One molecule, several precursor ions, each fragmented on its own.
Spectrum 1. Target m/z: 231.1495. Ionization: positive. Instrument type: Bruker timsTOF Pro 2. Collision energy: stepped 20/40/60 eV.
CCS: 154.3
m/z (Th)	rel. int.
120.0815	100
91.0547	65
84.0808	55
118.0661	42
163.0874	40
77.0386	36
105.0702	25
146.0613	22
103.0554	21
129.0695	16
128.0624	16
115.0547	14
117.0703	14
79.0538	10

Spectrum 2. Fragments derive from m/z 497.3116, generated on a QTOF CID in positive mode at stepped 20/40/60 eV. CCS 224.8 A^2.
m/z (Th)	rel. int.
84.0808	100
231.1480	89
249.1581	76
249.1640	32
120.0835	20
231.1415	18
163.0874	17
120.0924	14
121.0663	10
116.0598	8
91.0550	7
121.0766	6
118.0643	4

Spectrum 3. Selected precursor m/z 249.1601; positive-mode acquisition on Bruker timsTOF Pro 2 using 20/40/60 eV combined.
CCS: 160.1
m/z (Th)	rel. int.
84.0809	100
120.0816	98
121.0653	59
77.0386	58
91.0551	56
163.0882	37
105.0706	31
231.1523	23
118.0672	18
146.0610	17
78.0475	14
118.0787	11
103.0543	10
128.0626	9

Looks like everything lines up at 248.1528 from 231.1495 as [M+H-H2O]+, 248.1522 from 497.3116 as [2M+H]+, 248.1528 from 249.1601 as [M+H]+ neutral.
{"formula": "C14H20N2O2", "fragments": "from the [M+H-H2O]+ precursor, 163.0874 C9H11N2O+, 120.0815 C8H10N+, 118.0661 C8H8N+, 91.0547 C7H7+, 84.0808 C5H10N+", "smiles": "CC1CC(NC(=O)NCc2cccc(CO)c2)C1"}
